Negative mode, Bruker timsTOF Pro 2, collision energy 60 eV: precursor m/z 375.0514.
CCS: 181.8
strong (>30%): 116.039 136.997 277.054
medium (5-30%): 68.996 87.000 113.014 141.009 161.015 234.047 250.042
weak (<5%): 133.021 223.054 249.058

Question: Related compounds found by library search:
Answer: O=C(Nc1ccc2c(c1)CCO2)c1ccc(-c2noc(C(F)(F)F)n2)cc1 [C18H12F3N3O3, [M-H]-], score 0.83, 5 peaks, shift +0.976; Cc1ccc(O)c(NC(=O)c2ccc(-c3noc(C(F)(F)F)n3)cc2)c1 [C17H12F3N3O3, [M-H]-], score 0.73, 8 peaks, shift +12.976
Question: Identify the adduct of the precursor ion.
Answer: [M-H]-
Question: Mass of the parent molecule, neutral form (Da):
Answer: 376.0583
Question: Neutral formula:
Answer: C17H8F4N4O2
Question: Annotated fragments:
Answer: 250.042 C14H5FN3O-; 161.015 C8H2FN2O-; 136.997 C3F3N2O-
Question: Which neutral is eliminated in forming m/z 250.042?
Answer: C3H2F3NO
Question: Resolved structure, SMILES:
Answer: c1(F)cccc(NC(=O)c2ccc(-c3noc(C(F)(F)F)n3)cc2)c1C#N
Question: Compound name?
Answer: N-(2-cyano-3-fluorophenyl)-4-[5-(trifluoromethyl)-1,2,4-oxadiazol-3-yl]benzamide
